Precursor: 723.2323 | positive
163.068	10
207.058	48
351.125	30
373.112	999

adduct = [2M+Na]+
formula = C16H19FN4O2S
rdbe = 9
instrument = Bruker timsTOF Pro 2
collision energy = 20/40/60 eV combined
ccs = 246.7
